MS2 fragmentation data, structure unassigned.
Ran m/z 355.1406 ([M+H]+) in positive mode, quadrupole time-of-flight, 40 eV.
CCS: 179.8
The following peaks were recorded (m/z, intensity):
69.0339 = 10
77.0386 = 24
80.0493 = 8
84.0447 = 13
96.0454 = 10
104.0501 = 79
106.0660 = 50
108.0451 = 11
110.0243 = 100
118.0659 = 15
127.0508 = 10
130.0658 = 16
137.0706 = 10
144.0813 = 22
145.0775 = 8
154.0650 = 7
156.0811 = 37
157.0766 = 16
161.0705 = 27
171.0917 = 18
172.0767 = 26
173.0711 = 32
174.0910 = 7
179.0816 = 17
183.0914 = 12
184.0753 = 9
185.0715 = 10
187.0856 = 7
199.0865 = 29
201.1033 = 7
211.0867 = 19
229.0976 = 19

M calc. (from [M+H]+): 355.1406 - 1.0073 = 354.1333 Da
Candidate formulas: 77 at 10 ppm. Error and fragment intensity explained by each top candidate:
C11H18N10O2S -0.5 ppm, 100%
C18H18N4O4 +1.5 ppm, 100%
C15H19FN4O5 -1.8 ppm, 97%
C16H23N2O5P -3.2 ppm, 100%
C12H19N8O3P +4.4 ppm, 100%
Tie-break: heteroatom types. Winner C18H18N4O4 (+1.5 ppm, RDBE 12); runner-up C11H18N10O2S needs more element kinds.
With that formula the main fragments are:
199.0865 C12H11N2O+, loss of C6H8N2O3
173.0711 C10H9N2O+, loss of C8H10N2O3
172.0767 C11H10NO+, loss of C7H9N3O3
161.0705 C9H9N2O+, loss of C9H10N2O3
110.0243 C5H4NO2+, loss of C13H15N3O2
Structural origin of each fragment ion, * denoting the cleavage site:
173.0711 *C(*)Oc1cnn(-c2ccccc2)c1
161.0705 *Oc1cnn(-c2ccccc2)c1
110.0243 *C(=O)c1nocc1C
We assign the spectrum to 4-methyl-N-[(3S,4S)-4-[(1-phenyl-1H-pyrazol-4-yl)oxy]oxolan-3-yl]-1,2-oxazole-3-carboxamide, formula C18H18N4O4, SMILES Cc1conc1C(=O)NC1COCC1Oc1cnn(-c2ccccc2)c1.
